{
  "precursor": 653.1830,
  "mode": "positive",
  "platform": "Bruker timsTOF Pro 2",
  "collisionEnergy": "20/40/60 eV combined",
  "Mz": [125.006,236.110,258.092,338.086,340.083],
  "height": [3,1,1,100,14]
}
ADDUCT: [2M+Na]+
FORMULA: C14H21NO3S2
FRAGMENTS: 338.086 C14H21NNaO3S2+
RDBE: 5
SMILES: Cc1cscc1C(=O)N(C)C1CCCCC1S(C)(=O)=O
